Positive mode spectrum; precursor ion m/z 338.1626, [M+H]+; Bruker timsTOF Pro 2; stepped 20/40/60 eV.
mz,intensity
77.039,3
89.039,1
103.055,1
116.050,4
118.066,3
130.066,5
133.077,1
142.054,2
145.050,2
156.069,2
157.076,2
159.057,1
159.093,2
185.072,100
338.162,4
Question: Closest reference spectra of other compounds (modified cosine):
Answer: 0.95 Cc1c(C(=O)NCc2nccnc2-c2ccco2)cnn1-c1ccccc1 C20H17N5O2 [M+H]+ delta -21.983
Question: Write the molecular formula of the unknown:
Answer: C18H19N5O2
Question: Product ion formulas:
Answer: 185.072 C11H9N2O+
Question: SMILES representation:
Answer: Cc1c(C(=O)NC2CC(O)C2n2cccn2)cnn1-c1ccccc1
